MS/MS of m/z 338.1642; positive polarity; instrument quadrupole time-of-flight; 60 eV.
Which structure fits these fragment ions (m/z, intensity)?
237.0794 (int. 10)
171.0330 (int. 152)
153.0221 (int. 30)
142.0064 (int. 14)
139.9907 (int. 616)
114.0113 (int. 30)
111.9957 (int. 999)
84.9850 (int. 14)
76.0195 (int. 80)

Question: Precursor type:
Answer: [M+H]+
Question: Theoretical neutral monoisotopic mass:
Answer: 337.1557
Question: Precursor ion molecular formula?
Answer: C17H25ClN3O2+
Question: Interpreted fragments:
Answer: 171.0330 C7H8ClN2O+, 139.9907 C6H3ClNO+, 111.9957 C5H3ClN+
Question: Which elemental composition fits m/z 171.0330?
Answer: C7H8ClN2O+
Question: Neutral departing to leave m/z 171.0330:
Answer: C10H17NO
Question: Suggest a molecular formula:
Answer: C17H24ClN3O2
Question: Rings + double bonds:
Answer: 7
Question: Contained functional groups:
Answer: amide, methoxy, tertiary amine, pyridine, pyrrolidine, aryl chloride
Question: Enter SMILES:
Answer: COC1CCN(C2CCCC2N(C)C(=O)c2cncc(Cl)c2)C1
Question: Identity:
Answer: 5-chloro-N-[(1R,2S)-2-(3-methoxypyrrolidin-1-yl)cyclopentyl]-N-methylpyridine-3-carboxamide
